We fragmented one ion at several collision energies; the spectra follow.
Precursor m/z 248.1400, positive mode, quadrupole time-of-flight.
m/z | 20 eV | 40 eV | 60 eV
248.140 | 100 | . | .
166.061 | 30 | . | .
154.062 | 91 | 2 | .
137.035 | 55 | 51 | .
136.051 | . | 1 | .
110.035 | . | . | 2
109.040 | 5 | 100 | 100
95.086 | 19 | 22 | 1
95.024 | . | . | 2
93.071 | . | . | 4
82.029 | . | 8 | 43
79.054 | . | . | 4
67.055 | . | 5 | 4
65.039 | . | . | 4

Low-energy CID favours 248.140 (C13H18N3O2+), whereas high-energy CID favours 109.040 (C5H5N2O+).
1. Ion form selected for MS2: [M+H-H2O]+
2. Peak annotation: 166.061 C7H8N3O2+; 154.062 C6H8N3O2+; 137.035 C6H5N2O2+; 109.040 C5H5N2O+; 95.086 C7H11+; 82.029 C4H4NO+
3. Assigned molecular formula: C13H19N3O3
4. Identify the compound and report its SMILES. COc1cnc(C(=O)NCC2CCCCC2O)nc1
